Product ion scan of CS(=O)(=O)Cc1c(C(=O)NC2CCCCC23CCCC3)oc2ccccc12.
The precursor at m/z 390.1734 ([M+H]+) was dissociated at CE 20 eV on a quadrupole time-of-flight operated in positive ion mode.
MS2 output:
{"m_z": [81.070, 137.133, 174.056, 237.022, 254.049, 310.180, 390.174], "y": [2, 4, 28, 6, 48, 49, 100], "annotation": ["C6H9+", "C10H17+", "C10H8NO2+", "C11H9O4S+", "C11H12NO4S+", "C20H24NO2+", "C21H28NO4S+"]}
